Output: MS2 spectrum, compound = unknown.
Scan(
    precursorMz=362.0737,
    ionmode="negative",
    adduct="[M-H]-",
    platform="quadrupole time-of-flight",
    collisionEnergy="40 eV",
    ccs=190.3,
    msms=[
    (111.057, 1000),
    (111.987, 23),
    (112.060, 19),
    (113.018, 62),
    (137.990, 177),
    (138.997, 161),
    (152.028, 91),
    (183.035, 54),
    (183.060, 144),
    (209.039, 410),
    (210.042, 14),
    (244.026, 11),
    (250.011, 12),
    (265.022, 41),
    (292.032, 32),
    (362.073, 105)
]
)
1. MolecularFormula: C17H18ClN3O2S
2. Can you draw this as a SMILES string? CC(C)C(=O)Nc1nc(CC(=O)N2CCc3c(Cl)cccc32)cs1
